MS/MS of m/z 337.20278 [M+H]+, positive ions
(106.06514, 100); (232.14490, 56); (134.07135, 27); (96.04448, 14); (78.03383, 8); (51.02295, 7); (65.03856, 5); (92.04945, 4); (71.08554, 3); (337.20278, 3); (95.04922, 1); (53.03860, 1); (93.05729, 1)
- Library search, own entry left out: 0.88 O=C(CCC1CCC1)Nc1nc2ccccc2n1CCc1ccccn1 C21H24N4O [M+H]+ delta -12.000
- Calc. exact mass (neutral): 336.1950
- Formula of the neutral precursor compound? C20H24N4O
- Output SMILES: CCC(CC)C(=O)Nc1nc2ccccc2n1CCc1ccccn1
- Instrument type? Orbitrap ID-X, MSn scans merged into one pseudo-MS2
- Collision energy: NCE 20/30/40/60 merged
